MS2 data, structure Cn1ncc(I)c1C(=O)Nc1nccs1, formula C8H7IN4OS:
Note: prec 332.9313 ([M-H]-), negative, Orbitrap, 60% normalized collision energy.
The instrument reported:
# strong (30-100%)
179.9305	126.9042
# medium (5-30%)
206.9413
# weak (0-5%)
124.9806	56.9798
